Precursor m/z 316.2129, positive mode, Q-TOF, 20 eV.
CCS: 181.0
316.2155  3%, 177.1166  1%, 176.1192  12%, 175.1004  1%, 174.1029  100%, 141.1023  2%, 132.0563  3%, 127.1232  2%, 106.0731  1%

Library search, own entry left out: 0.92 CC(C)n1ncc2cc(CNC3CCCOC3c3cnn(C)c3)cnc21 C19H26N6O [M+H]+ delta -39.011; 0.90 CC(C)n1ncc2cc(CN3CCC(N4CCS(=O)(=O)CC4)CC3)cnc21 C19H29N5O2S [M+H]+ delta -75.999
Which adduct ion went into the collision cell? [M+H]+
Predicted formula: C17H25N5O
Major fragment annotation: 176.1192 C10H14N3+, 174.1029 C10H12N3+
Which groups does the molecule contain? lactam, tertiary amine, pyridine, piperazine, pyrazole
Predicted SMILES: CC(C)n1ncc2cc(CN3CCNC(=O)C3C(C)C)cnc21
